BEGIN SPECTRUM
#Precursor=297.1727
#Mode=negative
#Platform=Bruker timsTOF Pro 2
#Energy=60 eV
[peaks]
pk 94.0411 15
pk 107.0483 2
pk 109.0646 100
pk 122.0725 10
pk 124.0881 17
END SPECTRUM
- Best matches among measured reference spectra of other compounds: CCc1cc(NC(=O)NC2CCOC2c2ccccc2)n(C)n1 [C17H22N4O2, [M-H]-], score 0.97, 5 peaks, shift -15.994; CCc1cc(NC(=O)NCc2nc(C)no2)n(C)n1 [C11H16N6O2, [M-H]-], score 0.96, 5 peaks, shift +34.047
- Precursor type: [M-H]-
- Elemental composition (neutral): C17H22N4O
- Parent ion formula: C17H21N4O-
- Annotated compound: 3-(3-ethyl-1-methyl-1H-pyrazol-5-yl)-1-(2-methyl-2,3-dihydro-1H-inden-2-yl)urea
- Suggested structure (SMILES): c12ccccc1CC(C)(NC(=O)Nc1cc(CC)nn1C)C2
